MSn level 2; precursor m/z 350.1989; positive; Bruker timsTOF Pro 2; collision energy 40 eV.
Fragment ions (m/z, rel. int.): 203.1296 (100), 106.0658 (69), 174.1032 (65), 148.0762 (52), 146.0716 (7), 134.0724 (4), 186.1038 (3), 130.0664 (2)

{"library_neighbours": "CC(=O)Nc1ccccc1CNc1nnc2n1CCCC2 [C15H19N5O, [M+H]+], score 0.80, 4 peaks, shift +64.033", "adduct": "[M+H]+", "candidate_formulas": "C19H28ClN3O (-1.3 ppm), C12H27F4N5S (-2.0 ppm), C20H23N5O (+3.9 ppm), C12H24F5N5O (+4.4 ppm), C12H27N7O3S (+5.8 ppm); 27 CHNOPSFCl formulas within 10 ppm", "formula": "C20H23N5O", "precursor_ion": "C20H24N5O+", "fragments": "203.1296 C11H15N4+; 174.1032 C10H12N3+; 106.0658 C7H8N+", "smiles": "CC(=O)Nc1ccccc1CN1CCCC(c2nnc3ccccn23)C1"}
